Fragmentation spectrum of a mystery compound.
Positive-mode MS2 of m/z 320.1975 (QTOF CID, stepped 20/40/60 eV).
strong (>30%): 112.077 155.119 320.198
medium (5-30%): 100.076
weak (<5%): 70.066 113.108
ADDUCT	[M+H]+
FORMULA	C17H25N3O3
SMILES	COc1cccc(NC(=O)CCN2CCCN(C(C)=O)CC2)c1
